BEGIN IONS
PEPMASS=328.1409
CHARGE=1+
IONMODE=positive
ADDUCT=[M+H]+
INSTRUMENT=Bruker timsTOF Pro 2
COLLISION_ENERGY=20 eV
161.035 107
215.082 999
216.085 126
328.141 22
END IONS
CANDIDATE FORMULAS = C16H17N5O3 (+1.5 ppm), C9H22FN7OS2 (+7.6 ppm), C13H21N5O3S (-8.8 ppm), C14H16F3N5O (+9.0 ppm); 41 CHNOPSFCl formulas within 10 ppm
FORMULA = C16H17N5O3
GROUPS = amide, benzene ring, imidazole
SMILES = C(c1ncon1)N(C)C(=O)c1ccc2c(c1)[nH]c(=O)n2CC1CC1
